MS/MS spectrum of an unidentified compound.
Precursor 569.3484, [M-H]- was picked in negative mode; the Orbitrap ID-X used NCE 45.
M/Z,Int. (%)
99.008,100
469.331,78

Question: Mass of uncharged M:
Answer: 570.3557
Question: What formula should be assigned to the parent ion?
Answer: C34H49O7-
Question: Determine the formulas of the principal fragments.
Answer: 469.331 C30H45O4-; 99.008 C4H3O3-
Question: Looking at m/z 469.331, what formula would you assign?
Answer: C30H45O4-
Question: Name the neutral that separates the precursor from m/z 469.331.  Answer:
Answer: C4H4O3
Question: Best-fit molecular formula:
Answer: C34H50O7
Question: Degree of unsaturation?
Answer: 10
Question: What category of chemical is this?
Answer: Prenol lipids / Triterpenoids
Question: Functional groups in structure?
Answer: carboxylic acid; ester; ketone
Question: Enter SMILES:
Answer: CC1(C(=O)O)CCC2(C)CCC3(C)C(=CC(=O)C4C5(C)CCC(OC(=O)CCC(=O)O)C(C)(C)C5CCC43C)C2C1
Question: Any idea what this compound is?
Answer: carbenoxolone
